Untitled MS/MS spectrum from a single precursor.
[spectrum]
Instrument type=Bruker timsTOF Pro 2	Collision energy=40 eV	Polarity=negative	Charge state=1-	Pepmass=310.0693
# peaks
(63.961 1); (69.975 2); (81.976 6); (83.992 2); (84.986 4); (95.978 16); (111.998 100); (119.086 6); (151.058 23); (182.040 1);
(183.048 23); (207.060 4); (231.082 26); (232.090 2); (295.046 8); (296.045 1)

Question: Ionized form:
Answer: [M-H]-
Question: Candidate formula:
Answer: C13H17N3O2S2
Question: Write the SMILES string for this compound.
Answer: c1cc(C(C)C)cc(S(=O)(=O)Nc2n[nH]cc2SC)c1
